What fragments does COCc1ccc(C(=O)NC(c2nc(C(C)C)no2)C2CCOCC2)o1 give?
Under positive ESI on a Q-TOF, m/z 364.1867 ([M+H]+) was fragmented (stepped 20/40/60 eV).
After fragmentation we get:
strong (>30%): 111.045 [C6H7O2+] 139.039 [C7H7O3+]
medium (5-30%): 81.034 [C5H5O+] 83.050 [C5H7O+] 97.065 [C6H9O+] 109.029 [C6H5O2+] 124.040 [C6H6NO2+] 138.055 [C7H8NO2+] 220.097 [C12H14NO3+] 222.113 [C12H16NO3+] 250.119 [C12H16N3O3+] 252.123 [C13H18NO4+] 332.161 [C17H22N3O4+] 364.187 [C18H26N3O5+]
weak (<5%): 94.066 [C6H8N+] 156.066 [C7H10NO3+] 192.102 [C11H14NO2+] 209.129 [C11H17N2O2+]
Ion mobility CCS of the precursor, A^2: 190.5
